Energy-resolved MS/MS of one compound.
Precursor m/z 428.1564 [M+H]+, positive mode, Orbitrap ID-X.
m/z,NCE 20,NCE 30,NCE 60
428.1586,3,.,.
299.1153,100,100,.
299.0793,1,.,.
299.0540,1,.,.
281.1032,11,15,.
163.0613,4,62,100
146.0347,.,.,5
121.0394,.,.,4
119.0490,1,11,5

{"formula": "C20H21N5O6", "class": "Organic acids and derivatives > Carboxylic acids and derivatives > Amino acids, peptides, and analogues", "smiles": "Nc1nc(=O)c2c(CCc3ccc(C(=O)NC(CCC(=O)O)C(=O)O)cc3)c[nH]c2[nH]1"}
